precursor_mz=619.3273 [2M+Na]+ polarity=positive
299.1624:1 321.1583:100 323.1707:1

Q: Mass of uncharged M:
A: 298.1681
Q: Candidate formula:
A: C18H22N2O2
Q: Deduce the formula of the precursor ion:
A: C36H44N4NaO4+
Q: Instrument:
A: Bruker timsTOF Pro 2
Q: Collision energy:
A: 40 eV
Q: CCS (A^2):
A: 240.6
